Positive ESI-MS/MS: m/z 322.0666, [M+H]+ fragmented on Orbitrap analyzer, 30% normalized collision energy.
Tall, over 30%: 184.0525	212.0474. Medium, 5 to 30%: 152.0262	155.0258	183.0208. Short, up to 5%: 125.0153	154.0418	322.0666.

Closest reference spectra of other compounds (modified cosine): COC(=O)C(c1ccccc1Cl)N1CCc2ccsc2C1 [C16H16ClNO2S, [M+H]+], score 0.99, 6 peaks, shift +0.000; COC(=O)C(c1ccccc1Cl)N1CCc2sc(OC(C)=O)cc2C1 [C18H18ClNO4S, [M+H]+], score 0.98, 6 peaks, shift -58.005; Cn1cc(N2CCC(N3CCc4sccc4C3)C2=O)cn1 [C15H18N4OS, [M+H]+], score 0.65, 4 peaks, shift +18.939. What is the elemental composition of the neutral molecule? C16H16ClNO2S. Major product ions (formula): 212.0474 C10H11ClNO2+, 184.0525 C9H11ClNO+, 183.0208 C9H8ClO2+, 155.0258 C8H8ClO+, 152.0262 C8H7ClN+. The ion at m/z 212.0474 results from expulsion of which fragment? C6H6S. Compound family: Carboxylic acids and derivatives / Amino acids, peptides, and analogues. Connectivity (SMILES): C1CN(C(C(=O)OC)c2ccccc2Cl)Cc2ccsc21. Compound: clopidogrel.
